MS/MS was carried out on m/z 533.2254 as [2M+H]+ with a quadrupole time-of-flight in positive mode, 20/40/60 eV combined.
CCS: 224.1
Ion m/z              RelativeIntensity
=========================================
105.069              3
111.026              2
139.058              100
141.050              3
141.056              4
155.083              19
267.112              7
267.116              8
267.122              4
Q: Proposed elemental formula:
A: C13H18N2O2S
Q: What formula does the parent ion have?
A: C26H37N4O4S2+
Q: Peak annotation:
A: 267.116 C13H19N2O2S+, 139.058 C8H11S+
Q: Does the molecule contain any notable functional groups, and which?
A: amide, lactam, thiophene
Q: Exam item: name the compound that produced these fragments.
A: N-[1-(2,5-dimethylthiophen-3-yl)ethyl]-5-oxopyrrolidine-3-carboxamide
Q: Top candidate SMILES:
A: Cc1cc(C(C)NC(=O)C2CNC(=O)C2)c(C)s1
